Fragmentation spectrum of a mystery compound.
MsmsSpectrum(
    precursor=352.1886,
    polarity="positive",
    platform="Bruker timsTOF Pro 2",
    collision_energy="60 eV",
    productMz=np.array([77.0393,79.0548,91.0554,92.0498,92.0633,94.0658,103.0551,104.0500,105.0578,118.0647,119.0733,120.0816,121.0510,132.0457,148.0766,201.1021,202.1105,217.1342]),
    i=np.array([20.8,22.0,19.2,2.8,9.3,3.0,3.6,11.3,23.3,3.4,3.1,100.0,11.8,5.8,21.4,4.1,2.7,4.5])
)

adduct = [M+H]+
formula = C18H21N7O
smiles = CN(C)c1cccc(C(=O)N2CCN(c3ccc4nncn4n3)CC2)c1
